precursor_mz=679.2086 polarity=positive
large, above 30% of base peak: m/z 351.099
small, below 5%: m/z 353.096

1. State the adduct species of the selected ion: [2M+Na]+
2. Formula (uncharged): C17H17ClN4O
3. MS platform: Bruker timsTOF Pro 2
4. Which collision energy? 20 eV
5. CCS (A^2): 250.8
